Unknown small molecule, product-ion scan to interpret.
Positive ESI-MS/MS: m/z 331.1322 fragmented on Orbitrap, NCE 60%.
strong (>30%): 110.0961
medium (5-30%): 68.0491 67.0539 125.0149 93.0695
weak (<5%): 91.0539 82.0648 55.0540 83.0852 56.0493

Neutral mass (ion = [M+H]+): 331.1322 - 1.0073 = 330.1249 Da.
Accurate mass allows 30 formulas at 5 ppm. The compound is C17H19ClN4O (+0.6 ppm, 10 rings plus double bonds).
Diagnostic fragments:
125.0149 C7H6Cl+, loss of C10H14N4O; chlorobenzyl
110.0961 C7H12N+, loss of C10H8ClN3O
93.0695 C7H9+, loss of C10H11ClN4O
91.0539 C7H7+, loss of C10H13ClN4O; benzyl/tropylium
82.0648 C5H8N+, loss of C12H12ClN3O
68.0491 C4H6N+, loss of C13H14ClN3O
67.0539 C5H7+, loss of C12H13ClN4O
Matched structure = 2-(4-chlorophenyl)-1-[3-(1H-1,2,3-triazol-1-yl)-8-azabicyclo[3.2.1]octan-8-yl]ethan-1-one, C17H19ClN4O, O=C(Cc1ccc(Cl)cc1)N1C2CCC1CC(n1ccnn1)C2
